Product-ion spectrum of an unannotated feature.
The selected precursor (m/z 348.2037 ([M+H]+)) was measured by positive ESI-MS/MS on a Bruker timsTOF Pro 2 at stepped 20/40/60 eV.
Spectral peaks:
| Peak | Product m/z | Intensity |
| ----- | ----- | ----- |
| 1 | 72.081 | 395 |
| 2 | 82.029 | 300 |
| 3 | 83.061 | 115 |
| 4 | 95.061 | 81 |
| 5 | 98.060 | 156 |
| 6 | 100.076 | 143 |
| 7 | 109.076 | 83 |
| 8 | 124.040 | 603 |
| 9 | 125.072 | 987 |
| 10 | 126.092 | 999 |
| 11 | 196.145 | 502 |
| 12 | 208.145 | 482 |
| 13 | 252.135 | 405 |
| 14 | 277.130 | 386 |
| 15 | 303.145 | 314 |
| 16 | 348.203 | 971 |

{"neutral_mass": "347.1957", "precursor_ion": "C17H26N5O3+", "fragments": "208.145 C11H18N3O+; 196.145 C10H18N3O+; 126.092 C7H12NO+; 125.072 C6H9N2O+; 124.040 C6H6NO2+", "diagnostic_ions": "100.076 = methylene-morpholinium", "formula": "C17H25N5O3", "rdbe": "8", "groups": "amide; tertiary amine; morpholine; pyrazole", "smiles": "CCN1CCOC(CNC(=O)c2c(C)noc2C)C1c1ccnn1C"}
